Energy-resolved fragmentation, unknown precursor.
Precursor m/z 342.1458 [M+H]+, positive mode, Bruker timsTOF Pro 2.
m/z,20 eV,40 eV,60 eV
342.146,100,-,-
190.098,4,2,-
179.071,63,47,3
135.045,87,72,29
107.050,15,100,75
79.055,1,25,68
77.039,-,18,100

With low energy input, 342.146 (C18H20N3O4+) is the prominent product ion; with high energy input, 77.039 (C6H5+) is.
Q: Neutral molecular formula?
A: C18H19N3O4
Q: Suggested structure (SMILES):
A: Cc1occc1-c1cc(NC(=O)c2ccoc2C2CC2)n(CCO)n1
Q: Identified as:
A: 2-cyclopropyl-N-[1-(2-hydroxyethyl)-3-(2-methylfuran-3-yl)-1H-pyrazol-5-yl]furan-3-carboxamide
